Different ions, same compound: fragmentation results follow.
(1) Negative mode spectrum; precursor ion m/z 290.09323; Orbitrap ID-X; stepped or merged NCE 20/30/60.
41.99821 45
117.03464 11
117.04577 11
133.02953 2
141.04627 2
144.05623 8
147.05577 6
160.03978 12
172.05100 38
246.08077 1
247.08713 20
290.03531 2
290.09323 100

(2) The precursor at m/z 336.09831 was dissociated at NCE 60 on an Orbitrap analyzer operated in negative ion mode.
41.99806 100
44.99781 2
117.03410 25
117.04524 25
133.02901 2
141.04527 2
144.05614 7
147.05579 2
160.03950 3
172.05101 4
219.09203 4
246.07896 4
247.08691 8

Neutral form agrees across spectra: 291.1005 from 290.09323 as [M-H]-; 291.1001 from 336.09831 as [M+HCOO]-.
Molecular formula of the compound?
C17H13N3O2
What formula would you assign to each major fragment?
from the [M+HCOO]- precursor, 172.05101 C9H6N3O-; 144.05614 C8H6N3-; 117.04524 C7H5N2-; 117.03410 C8H5O-; 41.99806 CNO-
Assigned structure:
O=C(NCc1nc2ccccc2[nH]1)c1coc2ccccc12
